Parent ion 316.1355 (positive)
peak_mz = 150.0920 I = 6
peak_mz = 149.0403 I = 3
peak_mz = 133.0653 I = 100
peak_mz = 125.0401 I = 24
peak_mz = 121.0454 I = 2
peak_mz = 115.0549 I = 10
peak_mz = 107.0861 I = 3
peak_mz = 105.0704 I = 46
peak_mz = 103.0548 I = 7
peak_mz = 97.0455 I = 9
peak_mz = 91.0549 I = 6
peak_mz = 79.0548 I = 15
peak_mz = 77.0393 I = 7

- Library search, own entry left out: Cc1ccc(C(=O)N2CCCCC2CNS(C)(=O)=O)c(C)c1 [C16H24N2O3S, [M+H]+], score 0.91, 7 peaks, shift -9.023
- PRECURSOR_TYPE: [M+H]+
- Candidate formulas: C11H24ClFN3O2P (+1.1 ppm), C9H21N3O9 (+1.4 ppm), C18H18FNO3 (+3.7 ppm), C11H26NO5PS (+4.1 ppm); 40 CHNOPSFCl formulas within 10 ppm
- Formula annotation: C18H18FNO3
- What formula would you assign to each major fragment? 133.0653 C9H9O+; 105.0704 C8H9+; 97.0455 C6H6F+
- Substructures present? carboxylic acid; amide; benzene ring; aryl fluoride
- Candidate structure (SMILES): CCc1ccccc1C(=O)NC(CC(=O)O)c1ccc(F)cc1
- Which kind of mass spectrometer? Bruker timsTOF Pro 2
- CE: 40 eV
- Collision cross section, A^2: 173.0
